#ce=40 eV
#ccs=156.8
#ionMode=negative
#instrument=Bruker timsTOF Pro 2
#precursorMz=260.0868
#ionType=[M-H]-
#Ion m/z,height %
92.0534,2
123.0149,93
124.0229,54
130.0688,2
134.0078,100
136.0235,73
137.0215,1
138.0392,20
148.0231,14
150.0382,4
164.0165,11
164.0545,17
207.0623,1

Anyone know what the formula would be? C13H15N3OS. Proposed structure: C(=O)(CN1CCSc2ccccc21)NCCC#N.
